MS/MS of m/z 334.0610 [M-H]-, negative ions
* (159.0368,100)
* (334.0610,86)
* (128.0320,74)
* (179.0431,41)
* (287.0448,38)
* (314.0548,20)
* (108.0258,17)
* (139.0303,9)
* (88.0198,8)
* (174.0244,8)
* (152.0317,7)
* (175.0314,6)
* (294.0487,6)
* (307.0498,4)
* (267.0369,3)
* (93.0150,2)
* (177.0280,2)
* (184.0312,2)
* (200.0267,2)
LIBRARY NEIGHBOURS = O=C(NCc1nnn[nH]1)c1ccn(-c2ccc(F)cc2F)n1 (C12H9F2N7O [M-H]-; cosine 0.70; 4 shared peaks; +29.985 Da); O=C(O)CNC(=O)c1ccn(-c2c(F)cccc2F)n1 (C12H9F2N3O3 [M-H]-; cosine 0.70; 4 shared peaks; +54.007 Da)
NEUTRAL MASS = 335.0682
FORMULA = C16H9F4N3O
FRAGMENTS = 179.0431 C9H5F2N2-; 159.0368 C9H4FN2-; 128.0320 C6H4F2N-
SMILES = O=C(Nc1cc(F)ccc1F)c1cnn(-c2ccc(F)cc2F)c1
NAME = 1-(2,4-difluorophenyl)-N-(2,5-difluorophenyl)-1H-pyrazole-4-carboxamide
INSTRUMENT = Bruker timsTOF Pro 2
COLLISION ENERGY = 20/40/60 eV combined
CCS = 173.4
